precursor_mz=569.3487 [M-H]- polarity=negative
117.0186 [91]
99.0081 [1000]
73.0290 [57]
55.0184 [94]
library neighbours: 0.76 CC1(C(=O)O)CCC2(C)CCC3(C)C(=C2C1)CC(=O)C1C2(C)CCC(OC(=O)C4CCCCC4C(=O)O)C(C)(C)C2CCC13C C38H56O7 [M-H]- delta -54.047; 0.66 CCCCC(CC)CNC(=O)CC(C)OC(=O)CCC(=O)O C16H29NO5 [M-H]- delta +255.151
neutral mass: 570.3557
formula: C34H50O7
name: carbenoxolone
smiles: CC12CCC(C)(C(=O)O)CC1C1=CC(=O)C3C4(C)CCC(OC(=O)CCC(=O)O)C(C)(C)C4CCC3(C)C1(C)CC2
instrument: Orbitrap ID-X
collision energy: 60% (normalized)
